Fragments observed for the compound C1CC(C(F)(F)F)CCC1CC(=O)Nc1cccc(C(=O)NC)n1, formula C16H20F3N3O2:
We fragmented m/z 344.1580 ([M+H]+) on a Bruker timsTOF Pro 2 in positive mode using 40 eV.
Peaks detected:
medium: 125.0764 [C8H10F+] 165.0887 [C8H12F3+] 326.1477 [C16H19F3N3O+] | large: 93.0449 [C5H5N2+] 121.0399 [C6H5N2O+] 134.0714 [C7H8N3+] 145.0826 [C8H11F2+] 152.0820 [C7H10N3O+]
CCS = 183.2
